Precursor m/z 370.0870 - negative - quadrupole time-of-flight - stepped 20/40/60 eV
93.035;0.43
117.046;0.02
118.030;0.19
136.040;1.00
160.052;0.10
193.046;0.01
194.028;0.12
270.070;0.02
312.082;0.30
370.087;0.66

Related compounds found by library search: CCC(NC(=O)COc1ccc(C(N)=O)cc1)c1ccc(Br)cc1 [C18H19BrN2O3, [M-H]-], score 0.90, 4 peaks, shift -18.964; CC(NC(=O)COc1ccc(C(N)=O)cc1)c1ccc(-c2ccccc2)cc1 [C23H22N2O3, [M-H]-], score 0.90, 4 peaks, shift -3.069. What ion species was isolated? [M-H]-. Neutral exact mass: 371.0940. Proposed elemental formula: C18H17N3O4S. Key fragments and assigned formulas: 312.082 C16H14N3O2S-; 136.040 C7H6NO2-; 93.035 C6H5O-. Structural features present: amide, benzene ring, furan, thiazole. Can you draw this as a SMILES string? C(Oc1ccc(C(N)=O)cc1)C(=O)Nc1nc(-c2cc(C)oc2C)cs1.
